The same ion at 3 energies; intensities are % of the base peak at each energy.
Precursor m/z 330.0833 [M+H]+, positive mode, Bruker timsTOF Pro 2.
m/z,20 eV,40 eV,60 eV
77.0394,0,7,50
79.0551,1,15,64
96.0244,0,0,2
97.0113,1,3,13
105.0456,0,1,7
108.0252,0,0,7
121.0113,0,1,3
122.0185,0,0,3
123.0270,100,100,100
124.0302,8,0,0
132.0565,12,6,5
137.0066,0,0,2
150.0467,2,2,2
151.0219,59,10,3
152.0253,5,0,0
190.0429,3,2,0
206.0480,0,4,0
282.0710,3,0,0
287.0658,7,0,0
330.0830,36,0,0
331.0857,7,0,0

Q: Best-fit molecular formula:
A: C15H12FN5OS
Q: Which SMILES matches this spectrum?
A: c1cc(C2CC2)c(C(=O)Nc2cc(-n3cnnn3)ccc2F)s1
